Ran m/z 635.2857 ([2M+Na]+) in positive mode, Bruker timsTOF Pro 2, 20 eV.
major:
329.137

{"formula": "C18H18N4O", "precursor_ion": "C36H36N8NaO2+"}
